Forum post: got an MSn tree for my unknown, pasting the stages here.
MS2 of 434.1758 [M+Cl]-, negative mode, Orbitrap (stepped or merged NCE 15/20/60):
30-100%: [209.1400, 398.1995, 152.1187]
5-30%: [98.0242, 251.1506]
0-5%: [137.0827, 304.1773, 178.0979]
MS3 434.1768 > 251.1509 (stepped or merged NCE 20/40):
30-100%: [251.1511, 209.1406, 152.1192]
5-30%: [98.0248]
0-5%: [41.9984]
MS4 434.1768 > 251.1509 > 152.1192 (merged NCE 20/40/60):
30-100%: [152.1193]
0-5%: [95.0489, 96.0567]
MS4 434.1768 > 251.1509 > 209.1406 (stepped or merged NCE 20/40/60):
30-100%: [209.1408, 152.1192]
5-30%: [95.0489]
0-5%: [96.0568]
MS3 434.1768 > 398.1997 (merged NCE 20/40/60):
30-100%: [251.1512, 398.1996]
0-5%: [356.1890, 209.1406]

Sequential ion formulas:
C21H26ClFN5O2- -(C9H7ClFN)-> C12H19N4O2- -(C4H5NO2)-> C8H14N3-
C21H26ClFN5O2- -(C9H7ClFN)-> C12H19N4O2- -(C2H2O)-> C10H17N4O-
C21H26ClFN5O2- -(ClH)-> C21H25FN5O2-
Which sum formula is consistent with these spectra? C21H26FN5O2
Name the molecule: N-[3-(2,2-dimethylpropyl)-1H-pyrazol-5-yl]-2-acetamido-3-(6-fluoro-1H-indol-3-yl)propanamide
What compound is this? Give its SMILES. CC(C)(C)Cc1cc(NC(=O)C(Cc2c[nH]c3cc(F)ccc23)NC(C)=O)n[nH]1
